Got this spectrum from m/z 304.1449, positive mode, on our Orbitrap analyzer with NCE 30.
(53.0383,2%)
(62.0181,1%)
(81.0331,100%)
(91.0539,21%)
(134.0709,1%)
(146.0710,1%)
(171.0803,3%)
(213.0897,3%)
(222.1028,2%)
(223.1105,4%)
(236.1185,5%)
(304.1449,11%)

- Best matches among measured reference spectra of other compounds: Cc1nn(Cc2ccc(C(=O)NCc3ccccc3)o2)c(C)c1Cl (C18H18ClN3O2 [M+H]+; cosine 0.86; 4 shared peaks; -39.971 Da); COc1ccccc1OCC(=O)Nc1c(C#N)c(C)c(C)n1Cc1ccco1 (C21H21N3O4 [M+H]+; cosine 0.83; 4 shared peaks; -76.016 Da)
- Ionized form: [M+H]+
- What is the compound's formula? C19H17N3O
- What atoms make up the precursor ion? C19H18N3O+
- Can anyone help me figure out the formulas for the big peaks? 236.1185 C15H14N3+, 213.0897 C12H11N3O+, 91.0539 C7H7+, 81.0331 C5H5O+
- Which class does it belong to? Benzimidazoles
- Substructures: benzene ring; furan; imidazole
- Give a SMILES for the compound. c1ccc(CNc2nc3ccccc3n2Cc2ccccc2)o1
